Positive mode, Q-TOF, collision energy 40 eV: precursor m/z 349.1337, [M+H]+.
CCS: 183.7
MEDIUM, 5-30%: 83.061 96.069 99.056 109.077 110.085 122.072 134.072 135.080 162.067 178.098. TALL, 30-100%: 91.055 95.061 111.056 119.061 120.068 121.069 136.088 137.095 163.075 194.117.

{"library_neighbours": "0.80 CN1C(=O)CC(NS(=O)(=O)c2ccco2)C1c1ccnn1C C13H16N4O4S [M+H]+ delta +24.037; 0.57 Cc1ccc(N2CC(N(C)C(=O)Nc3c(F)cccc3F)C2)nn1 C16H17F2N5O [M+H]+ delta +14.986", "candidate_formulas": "C16H20N4O3S (+2.3 ppm), C14H22F5O2P (-3.8 ppm), C19H22FO3P (-7.6 ppm), C8H19ClF2N8O3 (+7.9 ppm), C11H18F2N8OS (-8.1 ppm); 86 CHNOPSFCl formulas within 10 ppm", "formula": "C16H20N4O3S", "fragments": "119.061 C7H7N2+, 111.056 C5H7N2O+, 91.055 C7H7+", "smiles": "Cc1cccc(S(=O)(=O)NC2CC(=O)N(C)C2c2ccnn2C)c1"}
